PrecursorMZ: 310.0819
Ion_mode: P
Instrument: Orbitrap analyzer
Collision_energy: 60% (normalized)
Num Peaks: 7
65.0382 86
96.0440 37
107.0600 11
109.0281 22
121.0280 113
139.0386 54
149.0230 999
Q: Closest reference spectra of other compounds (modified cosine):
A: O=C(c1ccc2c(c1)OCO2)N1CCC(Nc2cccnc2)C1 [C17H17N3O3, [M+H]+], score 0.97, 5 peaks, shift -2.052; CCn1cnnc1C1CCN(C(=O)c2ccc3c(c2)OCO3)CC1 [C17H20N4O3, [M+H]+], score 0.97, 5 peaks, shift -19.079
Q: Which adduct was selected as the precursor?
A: [M+H]+
Q: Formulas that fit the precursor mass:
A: C16H11N3O4 (-1.1 ppm), C11H12ClN7O2 (+1.7 ppm), C10H16ClF4NO3 (-2.8 ppm), C8H16Cl2F3N5 (+3.7 ppm), C10H20N3O2PS2 (+3.8 ppm); 28 CHNOPSFCl formulas within 5 ppm
Q: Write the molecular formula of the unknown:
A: C16H11N3O4
Q: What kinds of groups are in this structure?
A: amide; benzene ring; pyridine
Q: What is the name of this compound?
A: N-[3-(PYRIDIN-2-YL)-1,2-OXAZOL-5-YL]-2H-1,3-BENZODIOXOLE-5-CARBOXAMIDE
Q: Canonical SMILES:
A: O=C(Nc1cc(-c2ccccn2)no1)c1ccc2c(c1)OCO2
